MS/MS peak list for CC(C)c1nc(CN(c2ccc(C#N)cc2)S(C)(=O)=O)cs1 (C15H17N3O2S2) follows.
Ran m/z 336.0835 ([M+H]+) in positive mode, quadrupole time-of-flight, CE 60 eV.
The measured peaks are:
70.0654: 9; 70.9950: 100; 98.0061: 4 <C4H4NS+>; 128.0534: 3 <C6H10NS+>; 140.0536: 35 <C7H10NS+>; 155.0622: 6 <C7H11N2S+>
Collision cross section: 177.7
